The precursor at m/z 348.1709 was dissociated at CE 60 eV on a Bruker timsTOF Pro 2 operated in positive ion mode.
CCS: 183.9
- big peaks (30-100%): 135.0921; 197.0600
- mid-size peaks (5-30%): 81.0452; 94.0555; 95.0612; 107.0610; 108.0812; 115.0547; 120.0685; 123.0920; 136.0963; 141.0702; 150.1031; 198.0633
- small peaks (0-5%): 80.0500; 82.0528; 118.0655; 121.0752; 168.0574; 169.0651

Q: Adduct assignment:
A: [M+H]+
Q: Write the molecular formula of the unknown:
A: C21H21N3O2
Q: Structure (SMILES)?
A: O=C(NCc1cnc2n1CCCC2)c1ccccc1Oc1ccccc1
